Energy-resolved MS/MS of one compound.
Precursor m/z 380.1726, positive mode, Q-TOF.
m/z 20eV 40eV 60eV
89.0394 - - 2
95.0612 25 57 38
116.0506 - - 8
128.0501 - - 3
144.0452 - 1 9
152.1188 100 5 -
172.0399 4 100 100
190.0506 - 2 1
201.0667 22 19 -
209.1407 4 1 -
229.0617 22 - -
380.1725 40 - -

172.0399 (C10H6NO2+) becomes the base peak at high energy, while 152.1188 (C8H14N3+) holds that role at low energy.
adduct	[M+H]+
formula	C20H21N5O3
smiles	Cn1ccnc1CN(C(=O)CNC(=O)c1cnc2ccccc2c1O)C1CC1
name	N-cyclopropyl-2-[(4-hydroxyquinolin-3-yl)formamido]-N-[(1-methyl-1H-imidazol-2-yl)methyl]acetamide
